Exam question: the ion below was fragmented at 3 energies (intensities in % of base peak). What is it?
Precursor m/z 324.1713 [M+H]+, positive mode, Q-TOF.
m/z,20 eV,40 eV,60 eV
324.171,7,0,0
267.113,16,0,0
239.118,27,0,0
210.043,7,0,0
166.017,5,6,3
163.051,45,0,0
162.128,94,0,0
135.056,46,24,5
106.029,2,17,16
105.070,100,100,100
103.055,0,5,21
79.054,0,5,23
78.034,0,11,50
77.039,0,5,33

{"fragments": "267.113 C16H15N2O2+, 163.051 C8H7N2O2+, 162.128 C11H16N+, 135.056 C7H7N2O+, 106.029 C6H4NO+, 105.070 C8H9+, 103.055 C8H7+, 79.054 C6H7+", "formula": "C19H21N3O2", "smiles": "Cc1cccc(CN(C(=O)CNC(=O)c2ccccn2)C2CC2)c1", "name": "N-cyclopropyl-N-[(3-methylphenyl)methyl]-2-[(pyridin-2-yl)formamido]acetamide"}
